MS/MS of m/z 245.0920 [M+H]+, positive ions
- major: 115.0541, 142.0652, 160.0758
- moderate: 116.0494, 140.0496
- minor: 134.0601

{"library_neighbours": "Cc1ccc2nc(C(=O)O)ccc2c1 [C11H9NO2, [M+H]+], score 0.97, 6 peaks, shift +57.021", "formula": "C13H12N2O3", "fragments": "142.0652 C10H8N+, 140.0496 C10H6N+", "smiles": "c1ccc2c(C)cc(C(=O)NCC(=O)O)nc2c1", "instrument": "Orbitrap ID-X", "collision_energy": "60% (normalized)"}
